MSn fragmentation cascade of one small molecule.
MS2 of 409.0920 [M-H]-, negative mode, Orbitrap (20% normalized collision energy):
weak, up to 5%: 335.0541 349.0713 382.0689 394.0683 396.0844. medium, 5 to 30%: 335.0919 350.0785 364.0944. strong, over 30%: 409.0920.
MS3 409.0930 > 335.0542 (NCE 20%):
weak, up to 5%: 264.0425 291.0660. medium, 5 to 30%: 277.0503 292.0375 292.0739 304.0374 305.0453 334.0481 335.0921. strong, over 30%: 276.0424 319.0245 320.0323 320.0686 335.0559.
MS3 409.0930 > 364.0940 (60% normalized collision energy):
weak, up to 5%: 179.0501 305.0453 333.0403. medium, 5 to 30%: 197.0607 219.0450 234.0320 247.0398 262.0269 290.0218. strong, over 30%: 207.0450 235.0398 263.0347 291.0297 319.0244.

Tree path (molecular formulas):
C22H17O8- -(C3H6O2)-> C19H11O6-
C22H17O8- -(CHO2)-> C21H16O6-
- Which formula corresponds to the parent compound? C22H18O8
- Suggested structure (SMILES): c12c(c(O)c3cc4c(cc3c1-c1cc(OC)c(OC)c(OC)c1)OCO4)COC2=O
- So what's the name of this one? Dehydropodophyllotoxin
- Anyone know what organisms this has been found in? Hernandia ovigera, Hernandia guianensis, Condea verticillata, Sinopodophyllum hexandrum, among others
